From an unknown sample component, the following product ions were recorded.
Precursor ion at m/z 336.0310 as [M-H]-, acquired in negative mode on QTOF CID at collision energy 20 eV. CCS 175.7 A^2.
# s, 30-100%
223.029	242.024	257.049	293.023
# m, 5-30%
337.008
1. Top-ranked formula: C15H13Cl2N3O2
2. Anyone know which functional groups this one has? amide; benzene ring; pyridine; aryl chloride
3. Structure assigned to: 2-(3-chlorophenyl)-2-[(3-chloropyridin-2-yl)formamido]propanamide
4. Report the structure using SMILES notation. CC(NC(=O)c1ncccc1Cl)(C(N)=O)c1cccc(Cl)c1
